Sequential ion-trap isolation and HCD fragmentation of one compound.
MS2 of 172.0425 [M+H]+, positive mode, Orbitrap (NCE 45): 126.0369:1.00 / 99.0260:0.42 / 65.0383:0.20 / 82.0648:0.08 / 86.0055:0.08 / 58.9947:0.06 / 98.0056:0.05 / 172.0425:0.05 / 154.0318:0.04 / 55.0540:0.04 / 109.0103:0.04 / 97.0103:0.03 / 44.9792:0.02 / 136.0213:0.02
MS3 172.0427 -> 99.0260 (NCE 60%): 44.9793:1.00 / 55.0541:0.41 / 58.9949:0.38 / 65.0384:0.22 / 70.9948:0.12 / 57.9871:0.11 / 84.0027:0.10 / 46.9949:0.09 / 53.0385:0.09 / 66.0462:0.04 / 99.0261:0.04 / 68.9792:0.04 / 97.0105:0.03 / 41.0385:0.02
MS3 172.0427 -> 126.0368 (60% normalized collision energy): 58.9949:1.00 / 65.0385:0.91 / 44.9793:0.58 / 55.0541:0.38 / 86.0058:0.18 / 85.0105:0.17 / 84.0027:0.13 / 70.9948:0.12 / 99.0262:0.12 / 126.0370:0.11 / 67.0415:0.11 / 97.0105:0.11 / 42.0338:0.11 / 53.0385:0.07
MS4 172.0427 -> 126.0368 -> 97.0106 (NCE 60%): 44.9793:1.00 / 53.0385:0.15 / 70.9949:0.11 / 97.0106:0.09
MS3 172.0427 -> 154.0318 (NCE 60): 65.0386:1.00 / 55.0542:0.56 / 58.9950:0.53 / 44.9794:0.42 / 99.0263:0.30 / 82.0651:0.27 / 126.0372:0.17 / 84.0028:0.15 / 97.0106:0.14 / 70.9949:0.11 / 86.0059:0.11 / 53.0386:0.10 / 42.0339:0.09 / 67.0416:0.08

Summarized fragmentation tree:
C7H10NO2S+ -(CH2O2)-> C6H8NS+ -(CH3N)-> C5H5S+
C7H10NO2S+ -(H2O)-> C7H8NOS+
formula	C7H9NO2S
smiles	CC(C)c1scnc1C(=O)O
